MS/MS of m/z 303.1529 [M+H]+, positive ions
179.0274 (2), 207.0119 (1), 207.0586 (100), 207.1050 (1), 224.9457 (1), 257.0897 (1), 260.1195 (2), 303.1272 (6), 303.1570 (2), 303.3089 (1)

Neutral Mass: 302.1453
Formula: C17H22N2OS
Instrument: Orbitrap ID-X
Collision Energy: 20% (normalized)
